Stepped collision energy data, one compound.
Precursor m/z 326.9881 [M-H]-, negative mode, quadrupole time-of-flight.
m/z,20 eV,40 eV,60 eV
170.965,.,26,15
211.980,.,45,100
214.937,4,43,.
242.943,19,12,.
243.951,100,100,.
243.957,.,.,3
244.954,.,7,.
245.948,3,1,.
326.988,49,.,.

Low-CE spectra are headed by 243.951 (C8H4Cl2N3S-); high-CE spectra are headed by 211.980 (C8H4Cl2N3-).
Identify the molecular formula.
C12H10Cl2N4OS
Compound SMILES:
O=C1NCCC1Sc1n[nH]c(-c2cc(Cl)cc(Cl)c2)n1
Proper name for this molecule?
3-{[5-(3,5-dichlorophenyl)-1H-1,2,4-triazol-3-yl]sulfanyl}pyrrolidin-2-one
